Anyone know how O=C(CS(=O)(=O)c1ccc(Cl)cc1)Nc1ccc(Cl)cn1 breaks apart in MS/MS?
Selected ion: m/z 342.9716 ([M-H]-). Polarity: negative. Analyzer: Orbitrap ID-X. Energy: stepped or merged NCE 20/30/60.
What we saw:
{"mz_array": [60.9748,63.9619,78.9854,125.0157,126.9952,127.0062,150.9950,166.9899,188.9773,197.9542,214.9566,342.9706],
 "intensity_array": [5,7,3,4,3,11,3,12,54,5,100,15],
 "annotation": ["CHOS-","O2S-","CH3O2S-","","","C5H4ClN2-","","","","","C8H4ClO3S-","C13H9Cl2N2O3S-"]}
